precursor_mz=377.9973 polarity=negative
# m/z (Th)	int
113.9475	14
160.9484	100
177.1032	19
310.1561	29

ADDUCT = [M-H]-
NEUTRAL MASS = 379.0045
FORMULA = C13H9N5O5S2
SMILES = O=c1[nH]nc(Sc2ncc([N+](=O)[O-])s2)n1-c1ccc2c(c1)OCCO2
NAME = BI-78D3
INSTRUMENT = Orbitrap ID-X
COLLISION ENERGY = NCE 20%
